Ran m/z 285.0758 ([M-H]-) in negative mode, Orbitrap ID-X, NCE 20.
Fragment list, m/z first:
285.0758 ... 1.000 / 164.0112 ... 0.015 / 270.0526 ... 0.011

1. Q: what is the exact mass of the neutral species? 286.0841
2. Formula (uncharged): C16H14O5
3. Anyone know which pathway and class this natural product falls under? Shikimates and Phenylpropanoids / Flavonoids
4. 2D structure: COc1ccc(C2CC(=O)c3c(O)cc(O)cc3O2)cc1
5. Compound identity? Isosakuranetin
6. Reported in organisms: Chromolaena odorata, Artemisia campestris, Populus tremuloides, Populus grandidentata, among others
